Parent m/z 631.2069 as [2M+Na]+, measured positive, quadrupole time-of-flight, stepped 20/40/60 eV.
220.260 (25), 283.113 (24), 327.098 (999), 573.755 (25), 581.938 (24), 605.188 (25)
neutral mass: 304.1091
formula: C15H17ClN4O
fragments: 327.098 C15H17ClN4NaO+
rdbe: 9
